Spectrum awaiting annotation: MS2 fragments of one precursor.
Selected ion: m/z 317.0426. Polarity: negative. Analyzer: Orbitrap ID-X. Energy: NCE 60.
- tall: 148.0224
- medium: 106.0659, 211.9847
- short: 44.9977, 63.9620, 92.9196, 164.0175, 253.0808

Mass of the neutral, [M-H]- basis: 317.0426 + 1.0073 = 318.0499 Da
5 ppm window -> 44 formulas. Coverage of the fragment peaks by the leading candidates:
C15H14N2O2S2 +0.7 ppm, 99%
C8H11F4N4O3P -1.9 ppm, 96%
C12H15FN2O3S2 -2.9 ppm, 99%
Tied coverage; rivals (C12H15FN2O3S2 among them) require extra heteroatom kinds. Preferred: C15H14N2O2S2, +0.7 ppm, RDBE 10.
Fragments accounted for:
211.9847 C8H6NO2S2-, loss of C7H7N
148.0224 C8H6NS-, loss of C7H7NO2S
106.0659 C7H8N-, loss of C8H5NO2S2
Substructure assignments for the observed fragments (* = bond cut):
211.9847 *S(=O)(=O)c1ccc2nc(C)sc2c1
148.0224 *c1ccc2nc(C)sc2c1
106.0659 *Nc1ccccc1C
So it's Cc1nc2ccc(S(=O)(=O)Nc3ccccc3C)cc2s1, which fits C15H14N2O2S2.
